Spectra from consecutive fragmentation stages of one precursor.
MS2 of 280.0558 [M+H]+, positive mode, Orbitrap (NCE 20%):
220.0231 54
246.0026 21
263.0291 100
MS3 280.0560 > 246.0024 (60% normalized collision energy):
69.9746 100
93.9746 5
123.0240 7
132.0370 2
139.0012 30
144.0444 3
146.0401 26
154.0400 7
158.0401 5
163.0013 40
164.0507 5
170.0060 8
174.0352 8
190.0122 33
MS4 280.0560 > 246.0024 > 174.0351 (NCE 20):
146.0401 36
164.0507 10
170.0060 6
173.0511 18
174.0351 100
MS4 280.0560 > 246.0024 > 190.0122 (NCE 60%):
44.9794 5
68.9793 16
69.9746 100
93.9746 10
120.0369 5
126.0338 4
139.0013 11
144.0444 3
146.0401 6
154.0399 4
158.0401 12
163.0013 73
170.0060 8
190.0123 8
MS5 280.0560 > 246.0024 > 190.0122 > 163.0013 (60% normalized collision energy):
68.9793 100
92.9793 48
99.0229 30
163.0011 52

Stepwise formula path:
C12H11FN3O2S+ -(H6N2)-> C12H5FNO2S+ -(C2O2)-> C10H5FNS+ -(CHN)-> C9H4FS+
Which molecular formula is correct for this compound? C12H10FN3O2S. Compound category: Thiophenes / Thiophene carboxylic acids and derivatives. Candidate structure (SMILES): NC(=O)Nc1sc(-c2ccc(F)cc2)cc1C(N)=O. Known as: TPCA-1.
